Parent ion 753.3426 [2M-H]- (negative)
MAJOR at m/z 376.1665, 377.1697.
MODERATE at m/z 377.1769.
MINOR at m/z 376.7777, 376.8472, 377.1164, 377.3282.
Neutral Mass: 377.1739
Formula: C22H23N3O3
Fragments: 376.1665 C22H22N3O3-
Instrument: Bruker timsTOF Pro 2
Collision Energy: 20 eV
Ccs: 278.8
